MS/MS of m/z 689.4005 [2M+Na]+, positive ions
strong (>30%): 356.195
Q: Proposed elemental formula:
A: C18H27N3O3
Q: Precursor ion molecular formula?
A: C36H54N6NaO6+
Q: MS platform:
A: Bruker timsTOF Pro 2
Q: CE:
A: 20 eV
Q: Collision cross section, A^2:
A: 268.4
